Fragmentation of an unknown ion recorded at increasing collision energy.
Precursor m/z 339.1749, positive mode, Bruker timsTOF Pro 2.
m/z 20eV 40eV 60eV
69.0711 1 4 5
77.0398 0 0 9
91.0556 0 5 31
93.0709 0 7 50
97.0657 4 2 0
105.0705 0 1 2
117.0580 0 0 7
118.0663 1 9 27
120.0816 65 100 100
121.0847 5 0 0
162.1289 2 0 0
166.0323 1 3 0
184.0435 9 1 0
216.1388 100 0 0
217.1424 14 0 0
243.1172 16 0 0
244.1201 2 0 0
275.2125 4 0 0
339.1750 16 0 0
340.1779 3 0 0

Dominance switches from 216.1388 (C14H18NO+) to 120.0816 (C8H10N+) across the collision energy range.
{"adduct": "[M+H]+", "fragments": "243.1172 C11H19N2O2S+, 216.1388 C14H18NO+, 120.0816 C8H10N+, 118.0663 C8H8N+, 93.0709 C7H9+, 91.0556 C7H7+", "formula": "C17H26N2O3S", "smiles": "CC(C)NS(=O)(=O)Cc1ccccc1CNC(=O)C1CCCC1"}
